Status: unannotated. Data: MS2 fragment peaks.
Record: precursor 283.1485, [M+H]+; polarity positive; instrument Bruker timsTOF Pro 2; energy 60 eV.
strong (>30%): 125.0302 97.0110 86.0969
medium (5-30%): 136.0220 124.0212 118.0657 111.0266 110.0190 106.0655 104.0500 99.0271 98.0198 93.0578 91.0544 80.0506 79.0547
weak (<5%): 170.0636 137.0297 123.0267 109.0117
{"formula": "C14H22N2O2S", "smiles": "CC(C)CC(N)C(=O)N1CCOC(c2cccs2)C1"}
